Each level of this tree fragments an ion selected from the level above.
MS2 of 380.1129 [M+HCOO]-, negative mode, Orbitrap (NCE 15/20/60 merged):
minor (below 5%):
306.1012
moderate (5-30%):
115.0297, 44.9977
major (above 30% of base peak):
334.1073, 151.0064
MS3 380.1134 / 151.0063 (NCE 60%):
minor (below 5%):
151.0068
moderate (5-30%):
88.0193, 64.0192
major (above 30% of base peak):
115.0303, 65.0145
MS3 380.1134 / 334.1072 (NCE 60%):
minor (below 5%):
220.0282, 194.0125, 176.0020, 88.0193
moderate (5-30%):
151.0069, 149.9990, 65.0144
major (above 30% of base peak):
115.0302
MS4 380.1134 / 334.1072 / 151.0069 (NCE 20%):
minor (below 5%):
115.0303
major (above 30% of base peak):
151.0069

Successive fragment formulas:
C16H19ClN5O4-, minus CH2O2 gives C15H17ClN5O2-
Question: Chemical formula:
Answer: C15H18ClN5O2
Question: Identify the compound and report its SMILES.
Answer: CC1(C)CC(NC(=O)c2ccc(-n3cnnn3)cc2Cl)CCO1
